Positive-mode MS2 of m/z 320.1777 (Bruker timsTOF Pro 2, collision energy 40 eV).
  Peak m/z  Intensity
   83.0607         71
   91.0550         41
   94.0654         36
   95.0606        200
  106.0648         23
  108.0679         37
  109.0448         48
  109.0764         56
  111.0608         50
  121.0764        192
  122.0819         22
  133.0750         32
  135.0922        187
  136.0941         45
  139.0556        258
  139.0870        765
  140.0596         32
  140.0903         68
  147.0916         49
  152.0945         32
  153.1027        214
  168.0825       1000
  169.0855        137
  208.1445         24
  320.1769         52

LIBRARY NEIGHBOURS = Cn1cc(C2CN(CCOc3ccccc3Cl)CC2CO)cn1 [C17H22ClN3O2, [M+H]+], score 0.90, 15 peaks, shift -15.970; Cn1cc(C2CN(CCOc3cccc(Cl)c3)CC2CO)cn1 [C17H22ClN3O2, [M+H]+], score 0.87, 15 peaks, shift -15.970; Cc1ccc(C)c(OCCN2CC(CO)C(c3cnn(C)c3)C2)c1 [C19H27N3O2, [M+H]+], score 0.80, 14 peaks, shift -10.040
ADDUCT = [M+H]+
NEUTRAL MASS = 319.1696
CANDIDATE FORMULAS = C19H26ClNO (+0.4 ppm), C9H24ClF2N7O (+1.7 ppm), C17H22FN3O2 (+2.6 ppm), C12H25N5O3S (+8.2 ppm); 22 CHNOPSFCl formulas within 10 ppm
FORMULA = C17H22FN3O2
FRAGMENTS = 168.0825 C9H11FNO+, 153.1027 C8H13N2O+, 139.0870 C7H11N2O+, 139.0556 C8H8FO+, 135.0922 C8H11N2+, 121.0764 C7H9N2+, 95.0606 C5H7N2+, 83.0607 C4H7N2+
DIAGNOSTIC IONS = 109.0448 = fluorobenzyl
SMILES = Cn1cc(C2CN(CCOc3ccccc3F)CC2CO)cn1
